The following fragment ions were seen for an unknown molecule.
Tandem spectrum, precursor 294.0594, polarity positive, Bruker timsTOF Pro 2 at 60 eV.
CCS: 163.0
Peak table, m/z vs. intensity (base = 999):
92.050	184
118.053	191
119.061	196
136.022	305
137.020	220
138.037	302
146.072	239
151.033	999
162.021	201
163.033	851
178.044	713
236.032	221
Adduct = [M+H]+
Formula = C10H11N7S2
Smiles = Cc1sc2nc(SCc3nnn[nH]3)nc(N)c2c1C
Name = 5,6-dimethyl-2-{[(1H-1,2,3,4-tetrazol-5-yl)methyl]sulfanyl}thieno[2,3-d]pyrimidin-4-amine
